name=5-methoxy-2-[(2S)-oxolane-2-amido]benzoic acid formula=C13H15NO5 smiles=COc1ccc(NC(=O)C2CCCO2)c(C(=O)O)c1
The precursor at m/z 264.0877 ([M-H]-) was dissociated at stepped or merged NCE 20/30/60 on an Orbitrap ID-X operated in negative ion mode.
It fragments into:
264.087 = 57; 220.098 = 32; 205.074 = 59; 192.066 = 14; 177.043 = 6; 174.056 = 3; 159.032 = 2; 134.024 = 100; 107.037 = 7; 106.029 = 10; 78.034 = 6
